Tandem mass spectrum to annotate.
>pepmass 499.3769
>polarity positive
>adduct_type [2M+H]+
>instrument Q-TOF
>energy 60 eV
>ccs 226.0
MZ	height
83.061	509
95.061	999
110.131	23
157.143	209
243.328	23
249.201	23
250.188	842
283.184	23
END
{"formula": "C14H23N3O", "smiles": "CCCC1CCCC1C(=O)NCc1c[nH]nc1C"}
